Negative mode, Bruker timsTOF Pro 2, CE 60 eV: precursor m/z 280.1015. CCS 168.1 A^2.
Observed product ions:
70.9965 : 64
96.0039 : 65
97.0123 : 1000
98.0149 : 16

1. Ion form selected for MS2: [M-H]-
2. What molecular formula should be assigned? C14H19NO3S
3. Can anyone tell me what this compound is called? 3-[1-(4-methylthiophene-3-carbonyl)piperidin-2-yl]propanoic acid
4. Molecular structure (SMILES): Cc1cscc1C(=O)N1CCCCC1CCC(=O)O
